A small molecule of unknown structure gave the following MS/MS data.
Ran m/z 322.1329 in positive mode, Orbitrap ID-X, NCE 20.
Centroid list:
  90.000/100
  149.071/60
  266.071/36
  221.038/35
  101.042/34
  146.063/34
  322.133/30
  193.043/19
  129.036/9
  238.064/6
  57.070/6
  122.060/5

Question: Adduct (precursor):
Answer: [M+H]+
Question: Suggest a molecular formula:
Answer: C14H19N5O2S
Question: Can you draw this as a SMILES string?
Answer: COc1ccccc1-n1nnnc1SCC(=O)NC(C)(C)C
